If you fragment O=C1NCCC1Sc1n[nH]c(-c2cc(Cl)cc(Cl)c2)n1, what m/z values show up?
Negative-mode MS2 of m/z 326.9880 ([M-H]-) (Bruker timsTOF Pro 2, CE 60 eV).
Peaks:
170.964 = 14.8
211.980 = 100.0 (C8H4Cl2N3-)
243.947 = 5.6
243.957 = 2.9
